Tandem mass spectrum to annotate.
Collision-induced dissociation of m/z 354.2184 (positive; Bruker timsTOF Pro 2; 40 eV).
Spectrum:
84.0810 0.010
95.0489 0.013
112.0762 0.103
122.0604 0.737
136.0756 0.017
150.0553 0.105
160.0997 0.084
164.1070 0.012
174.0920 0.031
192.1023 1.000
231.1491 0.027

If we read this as [M+H]+, the neutral should be 354.2184 - 1.0073 = 353.2111 Da.
The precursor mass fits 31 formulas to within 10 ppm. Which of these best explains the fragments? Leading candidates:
C18H28FN3O3 -1.0 ppm, 100%
C21H27N3O2 +2.3 ppm, 100%
C19H32NO3P -2.4 ppm, 95%
C18H31N3O2S -7.3 ppm, 100%
Parsimony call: C21H27N3O2 (+2.3 ppm, RDBE 10) beats C18H28FN3O3, which covers the fragments equally but needs more heteroatom kinds.
Identify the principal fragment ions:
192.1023 C11H14NO2+, loss of C10H14N2
174.0920 C11H12NO+, loss of C10H16N2O
160.0997 C10H12N2+, loss of C11H16NO2
150.0553 C8H8NO2+, loss of C13H20N2
122.0604 C7H8NO+, loss of C14H20N2O
112.0762 C6H10NO+, loss of C15H18N2O
Candidate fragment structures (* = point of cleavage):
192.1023 *CCCC(=O)Nc1ccc(OC)cc1
160.0997 *N1CCN(c2ccccc2)CC1
150.0553 *C(=O)Nc1ccc(OC)cc1
122.0604 *Nc1ccc(OC)cc1
Confirmed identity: N-(4-methoxyphenyl)-4-(4-phenylpiperazin-1-yl)butanamide, C21H27N3O2, COc1ccc(NC(=O)CCCN2CCN(c3ccccc3)CC2)cc1
